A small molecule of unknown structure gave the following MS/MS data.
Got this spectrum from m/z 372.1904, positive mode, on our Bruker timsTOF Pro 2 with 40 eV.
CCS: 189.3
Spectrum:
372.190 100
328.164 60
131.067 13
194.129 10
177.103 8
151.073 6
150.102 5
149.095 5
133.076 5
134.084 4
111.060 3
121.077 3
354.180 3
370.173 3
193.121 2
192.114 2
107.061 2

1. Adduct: [M+H]+
2. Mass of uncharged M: 371.1821
3. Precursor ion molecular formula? C18H25F3N3O2+
4. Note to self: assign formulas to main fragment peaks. 328.164 C16H21F3N3O+, 194.129 C10H16N3O+, 177.103 C10H13N2O+, 151.073 C7H10F3+, 150.102 C8H12N3+, 134.084 C8H10N2+, 133.076 C8H9N2+, 131.067 C7H9F2+
5. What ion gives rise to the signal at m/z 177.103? C10H13N2O+
6. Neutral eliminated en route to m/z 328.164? C2H4O
7. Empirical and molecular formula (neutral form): C18H24F3N3O2
8. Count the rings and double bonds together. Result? 7
9. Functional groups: amide; pyridine; morpholine; trifluoromethyl
10. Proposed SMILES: c1(N2CCOCC2)cc(CNC(=O)C2CCCC(C(F)(F)F)C2)ccn1
11. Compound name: N-{[2-(morpholin-4-yl)pyridin-4-yl]methyl}-3-(trifluoromethyl)cyclohexane-1-carboxamide
